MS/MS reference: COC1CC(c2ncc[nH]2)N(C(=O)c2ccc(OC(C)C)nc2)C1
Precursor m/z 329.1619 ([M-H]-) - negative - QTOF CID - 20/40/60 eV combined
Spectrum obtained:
- LARGE (above 30% of base peak): 297.135 [C16H17N4O2-]
- MEDIUM (5-30%): 105.047 [C6H5N2-] 179.082 [C9H11N2O2-] 179.085 255.089 [C13H11N4O2-]
- SMALL (below 5%): 107.063 [C6H7N2-] 117.045 [C7H5N2-] 118.017 [C6H2N2O-] 119.024 [C6H3N2O-]
Ion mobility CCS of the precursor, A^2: 186.4
